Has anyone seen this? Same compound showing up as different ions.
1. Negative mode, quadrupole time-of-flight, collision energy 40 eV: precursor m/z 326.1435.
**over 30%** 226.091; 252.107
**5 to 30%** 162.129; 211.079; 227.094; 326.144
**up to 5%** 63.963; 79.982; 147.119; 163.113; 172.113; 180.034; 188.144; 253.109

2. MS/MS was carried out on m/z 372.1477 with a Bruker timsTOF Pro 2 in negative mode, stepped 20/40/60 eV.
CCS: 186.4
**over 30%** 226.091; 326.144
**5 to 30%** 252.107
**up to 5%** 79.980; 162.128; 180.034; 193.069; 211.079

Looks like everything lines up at 327.1508 from 326.1435 as [M-H]-, 327.1495 from 372.1477 as [M+HCOO]- neutral.
1. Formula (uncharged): C16H25NO4S
2. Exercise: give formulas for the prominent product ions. from the [M+HCOO]- precursor, 326.144 C16H24NO4S-, 252.107 C13H18NO2S-, 226.091 C11H16NO2S-
3. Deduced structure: Cc1ccc(C(C)(C)C)cc1S(=O)(=O)NC1CC(O)C(O)C1
